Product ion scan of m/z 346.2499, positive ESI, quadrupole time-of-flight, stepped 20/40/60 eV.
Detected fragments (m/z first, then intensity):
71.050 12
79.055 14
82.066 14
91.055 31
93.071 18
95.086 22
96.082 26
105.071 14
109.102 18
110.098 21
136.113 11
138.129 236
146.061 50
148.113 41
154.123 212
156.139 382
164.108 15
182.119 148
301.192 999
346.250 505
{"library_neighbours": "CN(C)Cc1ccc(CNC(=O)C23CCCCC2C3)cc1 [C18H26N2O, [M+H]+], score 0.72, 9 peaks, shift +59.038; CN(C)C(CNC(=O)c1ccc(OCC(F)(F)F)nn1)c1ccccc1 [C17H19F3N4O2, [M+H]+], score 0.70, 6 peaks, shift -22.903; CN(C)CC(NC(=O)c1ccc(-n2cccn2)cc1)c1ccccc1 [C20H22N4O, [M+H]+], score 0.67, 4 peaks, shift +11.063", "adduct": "[M+H]+", "formula": "C20H31N3O2", "smiles": "CN(C)Cc1ccc(CNC(=O)N2CCC(C3CCCO3)CC2)cc1", "name": "N-({4-[(dimethylamino)methyl]phenyl}methyl)-4-(oxolan-2-yl)piperidine-1-carboxamide"}
